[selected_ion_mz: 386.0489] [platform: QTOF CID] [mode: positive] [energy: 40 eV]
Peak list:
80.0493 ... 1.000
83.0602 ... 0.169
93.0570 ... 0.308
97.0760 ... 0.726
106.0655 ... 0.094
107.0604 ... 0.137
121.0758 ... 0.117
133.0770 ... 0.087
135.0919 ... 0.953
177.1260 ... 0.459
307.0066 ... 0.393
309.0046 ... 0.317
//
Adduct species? [M+H]+
Proposed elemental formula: C16H17Cl2N3O2S
Best-matching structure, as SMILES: O=S(=O)(c1c(Cl)cccc1Cl)N1CCN(Cc2ccncc2)CC1
